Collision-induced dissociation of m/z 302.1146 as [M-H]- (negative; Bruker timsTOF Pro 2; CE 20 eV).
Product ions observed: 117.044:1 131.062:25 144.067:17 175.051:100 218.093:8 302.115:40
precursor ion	C15H16N3O4-
formula	C15H17N3O4
rdbe	9
smiles	O=C(O)CC1CN(C(=O)Cn2ncc3ccccc32)CCO1
